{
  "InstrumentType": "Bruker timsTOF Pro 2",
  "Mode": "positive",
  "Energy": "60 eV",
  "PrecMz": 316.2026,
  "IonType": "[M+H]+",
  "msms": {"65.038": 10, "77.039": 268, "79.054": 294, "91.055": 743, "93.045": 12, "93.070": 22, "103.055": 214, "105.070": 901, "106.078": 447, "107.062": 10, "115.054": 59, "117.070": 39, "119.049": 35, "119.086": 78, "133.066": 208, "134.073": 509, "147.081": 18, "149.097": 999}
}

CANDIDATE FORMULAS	C10H27ClFN7O (+1.1 ppm), C18H25N3O2 (+2.1 ppm), C16H30NO3P (-3.2 ppm), C15H29ClF3N (+4.0 ppm), C13H26ClN7 (+4.8 ppm); 18 CHNOPSFCl formulas within 10 ppm
FORMULA	C18H25N3O2
PRECURSOR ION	C18H26N3O2+
FRAGMENTS	149.097 C10H13O+, 134.073 C7H8N3+, 106.078 C8H10+, 105.070 C8H9+, 91.055 C7H7+
SMILES	COCc1nc(C)cc(N(C)Cc2cc(C)c(OC)c(C)c2)n1
